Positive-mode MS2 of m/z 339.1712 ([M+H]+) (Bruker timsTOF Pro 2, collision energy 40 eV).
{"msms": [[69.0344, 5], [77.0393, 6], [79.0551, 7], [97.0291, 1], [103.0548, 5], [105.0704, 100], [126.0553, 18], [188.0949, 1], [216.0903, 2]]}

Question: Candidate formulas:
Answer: C20H22N2O3 (+2.6 ppm), C12H27ClN6OS (-4.8 ppm), C20H25ClF2 (+7.8 ppm); 45 CHNOPSFCl formulas within 10 ppm
Question: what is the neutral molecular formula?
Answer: C20H22N2O3
Question: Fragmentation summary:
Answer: 126.0553 C6H8NO2+; 105.0704 C8H9+; 79.0551 C6H7+
Question: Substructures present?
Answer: amide; benzene ring
Question: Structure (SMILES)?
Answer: CNC(=O)C1(C(=O)Nc2cccc(OCc3cccc(C)c3)c2)CC1
Question: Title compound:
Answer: N'1-methyl-N1-{3-[(3-methylphenyl)methoxy]phenyl}cyclopropane-1,1-dicarboxamide
